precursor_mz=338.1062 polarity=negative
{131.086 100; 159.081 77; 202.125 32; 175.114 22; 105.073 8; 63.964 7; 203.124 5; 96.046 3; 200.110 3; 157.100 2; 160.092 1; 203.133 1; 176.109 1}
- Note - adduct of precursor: [M-H]-
- Which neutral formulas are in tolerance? C16H21NO5S (-1.7 ppm), C11H16F3N5O4 (-5.8 ppm), C18H23Cl2NO (-6.5 ppm), C12H20F2N3O4P (-7.3 ppm), C15H24Cl2FNO2 (-9.8 ppm); 64 CHNOPSFCl formulas within 10 ppm
- Anyone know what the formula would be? C16H21NO5S
- Top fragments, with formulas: 175.114 C12H15O-; 159.081 C11H11O-; 131.086 C10H11-; 63.964 O2S-
- Determine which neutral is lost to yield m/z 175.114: C4H5NO4S
- Predicted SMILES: Cc1cc(C)cc(CCC(=O)N2CCS(=O)(=O)CC2C(=O)O)c1
- What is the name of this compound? 4-[3-(3,5-dimethylphenyl)propanoyl]-1,1-dioxo-1lambda6-thiomorpholine-3-carboxylic acid
- Instrument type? Bruker timsTOF Pro 2
- Energy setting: 60 eV
- Collision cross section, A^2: 181.4
